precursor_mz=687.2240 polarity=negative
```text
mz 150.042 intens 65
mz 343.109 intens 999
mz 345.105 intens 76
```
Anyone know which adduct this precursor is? [2M-H]-. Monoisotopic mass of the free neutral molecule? 344.1152. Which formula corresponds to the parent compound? C16H17ClN6O. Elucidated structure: O=c1nc(NC2CCN(c3ccc(Cl)cc3)CC2)[nH]c2[nH]ncc12. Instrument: Bruker timsTOF Pro 2. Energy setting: 20/40/60 eV combined. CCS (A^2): 277.5.
